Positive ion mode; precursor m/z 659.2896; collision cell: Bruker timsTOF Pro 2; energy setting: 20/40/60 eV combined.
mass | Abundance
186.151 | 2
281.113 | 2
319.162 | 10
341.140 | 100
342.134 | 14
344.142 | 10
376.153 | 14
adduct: [2M+Na]+
formula: C16H22N4OS
